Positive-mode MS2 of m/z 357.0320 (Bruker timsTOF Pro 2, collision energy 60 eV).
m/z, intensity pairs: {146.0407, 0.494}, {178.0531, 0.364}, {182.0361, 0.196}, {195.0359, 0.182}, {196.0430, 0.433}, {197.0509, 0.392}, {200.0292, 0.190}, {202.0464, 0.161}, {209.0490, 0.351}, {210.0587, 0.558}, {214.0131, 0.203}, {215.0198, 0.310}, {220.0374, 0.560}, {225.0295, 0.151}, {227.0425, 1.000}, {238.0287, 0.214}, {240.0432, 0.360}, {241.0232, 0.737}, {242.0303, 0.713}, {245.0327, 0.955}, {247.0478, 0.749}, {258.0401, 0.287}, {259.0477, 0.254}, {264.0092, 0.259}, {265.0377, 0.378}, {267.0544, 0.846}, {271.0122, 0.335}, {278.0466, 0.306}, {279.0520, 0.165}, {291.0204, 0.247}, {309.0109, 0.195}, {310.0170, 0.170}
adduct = [M+H]+
fragments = 267.0544 C13H7F4N2+; 247.0478 C13H6F3N2+; 241.0232 C13H6FN2S+
formula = C15H8F4N2O2S
smiles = N#Cc1c(C(F)(F)F)cc(-c2ccc(F)cc2)nc1SCC(=O)O
